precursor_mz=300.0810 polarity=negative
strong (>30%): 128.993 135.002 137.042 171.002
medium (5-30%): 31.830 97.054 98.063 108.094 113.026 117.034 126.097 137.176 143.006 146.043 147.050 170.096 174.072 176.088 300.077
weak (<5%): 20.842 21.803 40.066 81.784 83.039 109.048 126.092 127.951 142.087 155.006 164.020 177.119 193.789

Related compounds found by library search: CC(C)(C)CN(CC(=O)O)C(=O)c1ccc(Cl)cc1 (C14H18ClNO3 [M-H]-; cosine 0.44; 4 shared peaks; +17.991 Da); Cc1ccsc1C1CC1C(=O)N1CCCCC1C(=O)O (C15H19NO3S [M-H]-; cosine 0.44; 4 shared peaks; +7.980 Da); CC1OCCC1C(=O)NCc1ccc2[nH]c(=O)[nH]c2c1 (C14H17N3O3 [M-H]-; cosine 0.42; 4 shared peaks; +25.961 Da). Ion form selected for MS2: [M-H]-. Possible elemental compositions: C14H17ClFNO3 (+0.6 ppm), C12H19ClF3NS (+1.3 ppm), C7H17ClFN7OS (-1.7 ppm); 43 CHNOPSFCl formulas within 10 ppm. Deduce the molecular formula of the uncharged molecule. C14H17ClFNO3. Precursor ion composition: C14H16ClFNO3-. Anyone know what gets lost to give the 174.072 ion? C3H7ClO3. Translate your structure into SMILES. CCC(C(=O)O)N1CCOC(c2ccc(F)cc2Cl)C1. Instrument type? Bruker timsTOF Pro 2. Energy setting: 40 eV. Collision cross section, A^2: 171.1.
